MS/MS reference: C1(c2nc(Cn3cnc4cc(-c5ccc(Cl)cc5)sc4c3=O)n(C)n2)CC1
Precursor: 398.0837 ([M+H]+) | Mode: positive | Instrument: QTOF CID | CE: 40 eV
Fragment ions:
94.0659  4
95.0613  16
96.0690  15
109.0768  3
121.0641  3
136.0875  100 <C7H10N3+>
398.0844  4 <C19H17ClN5OS+>
